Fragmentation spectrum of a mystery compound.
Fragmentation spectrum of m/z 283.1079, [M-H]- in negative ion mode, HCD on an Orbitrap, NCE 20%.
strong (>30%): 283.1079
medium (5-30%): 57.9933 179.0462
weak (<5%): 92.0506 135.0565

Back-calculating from [M-H]-, 283.1079 + 1.0073 yields a neutral mass of 284.1152 Da.
Mass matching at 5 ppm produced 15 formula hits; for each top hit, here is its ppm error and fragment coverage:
C10H17N6O2P +0.4 ppm, 66%
C16H16N2O3 -3.2 ppm, 100%
C7H18FN6O3P -3.6 ppm, 88%
C8H18ClFN6O2 -4.2 ppm, 79%
Fragment-based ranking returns C16H16N2O3; error = -3.2 ppm, RDBE = 10.
Working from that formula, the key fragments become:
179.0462 C8H7N2O3-, loss of C8H8
135.0565 C7H7N2O-, loss of C9H8O2
57.9933 CNO2-, loss of C15H15NO
Name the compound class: Benzenoids > Benzene and substituted derivatives > Benzoic acids and derivatives
What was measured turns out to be O=C(NO)c1cccc(C(=O)NCCc2ccccc2)c1, i.e. C16H16N2O3.
